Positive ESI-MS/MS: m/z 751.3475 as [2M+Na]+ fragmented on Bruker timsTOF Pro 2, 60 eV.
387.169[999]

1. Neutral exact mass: 364.1787
2. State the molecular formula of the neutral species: C22H24N2O3
3. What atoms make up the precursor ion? C44H48N4NaO6+
4. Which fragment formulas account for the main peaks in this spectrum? 387.169 C22H24N2NaO3+
